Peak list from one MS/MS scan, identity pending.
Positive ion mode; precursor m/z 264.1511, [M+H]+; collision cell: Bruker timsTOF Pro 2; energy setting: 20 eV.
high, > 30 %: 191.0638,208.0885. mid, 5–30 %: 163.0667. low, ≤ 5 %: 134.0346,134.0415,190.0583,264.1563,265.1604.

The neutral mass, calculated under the [M+H]+ assumption, is 264.1511 - 1.0073 = 263.1438 Da.
Entry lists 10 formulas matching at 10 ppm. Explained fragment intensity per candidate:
C16H22ClN -1.0 ppm, 82%
C14H18FN3O +1.6 ppm, 99%
C7H15F2N9 +7.5 ppm, 67%
Alternative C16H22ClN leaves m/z 163.0667 unexplained; C14H18FN3O annotates it as C9H8FN2+.
C14H18FN3O was retained as the molecular formula: +1.6 ppm, RDBE 7, best fragment agreement.
MS2 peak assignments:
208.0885 C10H11FN3O+, loss of butene (C4H8)
163.0667 C9H8FN2+, loss of C5H11NO
Bond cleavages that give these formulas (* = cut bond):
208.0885 *N(CC(N)=O)Cc1ccc(F)cc1C#N
163.0667 *CN(*)Cc1ccc(F)cc1C#N
Top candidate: 2-{tert-butyl[(2-cyano-4-fluorophenyl)methyl]amino}acetamide, C14H18FN3O, SMILES CC(C)(C)N(CC(N)=O)Cc1ccc(F)cc1C#N
